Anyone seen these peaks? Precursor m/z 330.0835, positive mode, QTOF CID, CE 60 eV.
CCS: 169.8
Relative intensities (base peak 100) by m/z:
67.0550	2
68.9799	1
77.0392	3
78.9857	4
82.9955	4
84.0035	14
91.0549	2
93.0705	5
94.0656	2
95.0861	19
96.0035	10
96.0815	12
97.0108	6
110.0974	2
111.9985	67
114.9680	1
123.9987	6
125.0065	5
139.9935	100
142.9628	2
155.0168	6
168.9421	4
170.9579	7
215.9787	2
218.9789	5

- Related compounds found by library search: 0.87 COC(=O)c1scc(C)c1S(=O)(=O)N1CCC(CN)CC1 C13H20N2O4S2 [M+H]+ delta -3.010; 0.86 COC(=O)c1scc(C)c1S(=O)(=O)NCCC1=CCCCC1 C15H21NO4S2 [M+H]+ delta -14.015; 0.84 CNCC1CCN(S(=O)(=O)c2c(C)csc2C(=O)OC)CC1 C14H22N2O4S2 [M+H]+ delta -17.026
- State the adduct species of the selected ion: [M+H]+
- What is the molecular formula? C14H19NO4S2
- How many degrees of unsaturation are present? 6
- Resolved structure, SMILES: COC(=O)c1scc(C)c1S(=O)(=O)N1CC2C(C1)C2(C)C
